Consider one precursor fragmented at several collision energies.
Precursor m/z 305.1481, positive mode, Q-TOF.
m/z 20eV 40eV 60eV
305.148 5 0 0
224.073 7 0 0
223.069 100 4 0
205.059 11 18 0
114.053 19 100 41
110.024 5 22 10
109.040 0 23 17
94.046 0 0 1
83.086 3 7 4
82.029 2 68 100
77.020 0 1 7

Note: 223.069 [C8H10F3N2O2+] is the top peak at low CE, replaced by 82.029 [C4H4NO+] once the energy is high.
Adduct: [M+H]+
Fragments: 223.069 C8H10F3N2O2+; 205.059 C8H8F3N2O+; 114.053 C3H7F3N+; 110.024 C5H4NO2+; 109.040 C5H5N2O+; 82.029 C4H4NO+
Formula: C14H19F3N2O2
Name: N-cyclohexyl-2-(1,2-oxazol-3-yl)-N-(3,3,3-trifluoropropyl)acetamide
Smiles: O=C(Cc1ccon1)N(CCC(F)(F)F)C1CCCCC1
